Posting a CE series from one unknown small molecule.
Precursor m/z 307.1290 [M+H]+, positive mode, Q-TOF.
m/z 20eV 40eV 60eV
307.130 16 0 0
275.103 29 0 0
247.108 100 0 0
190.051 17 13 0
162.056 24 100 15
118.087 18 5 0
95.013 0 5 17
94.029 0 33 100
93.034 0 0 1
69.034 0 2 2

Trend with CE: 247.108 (C13H15N2O3+) dominant early, 94.029 (C5H4NO+) dominant late.
FRAGMENTS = 275.103 C14H15N2O4+; 247.108 C13H15N2O3+; 190.051 C10H8NO3+; 162.056 C9H8NO2+; 118.087 C5H12NO2+; 95.013 C5H3O2+; 94.029 C5H4NO+
FORMULA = C15H18N2O5
SMILES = CN(C(=O)Cc1nc(-c2ccco2)oc1C)C(C)C(=O)OC
NAME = methyl 2-{2-[2-(furan-2-yl)-5-methyl-1,3-oxazol-4-yl]-N-methylacetamido}propanoate
